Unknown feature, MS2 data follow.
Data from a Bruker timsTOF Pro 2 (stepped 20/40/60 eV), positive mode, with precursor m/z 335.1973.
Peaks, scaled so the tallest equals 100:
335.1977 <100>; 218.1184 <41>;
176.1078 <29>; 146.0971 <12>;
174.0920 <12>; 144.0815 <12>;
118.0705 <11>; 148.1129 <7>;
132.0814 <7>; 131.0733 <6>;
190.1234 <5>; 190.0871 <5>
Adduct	[M+H]+
Neutral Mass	334.1893
Precursor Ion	C18H27N2O4+
Fragments	218.1184 C13H16NO2+; 176.1078 C11H14NO+; 146.0971 C10H12N+
Formula	C18H26N2O4
Rdbe	7
Groups	amide, alcohol, aniline nitrogen, benzene ring, morpholine
Smiles	O=C(CCc1ccccc1N1CCOCC1)N1CCOC(CO)C1
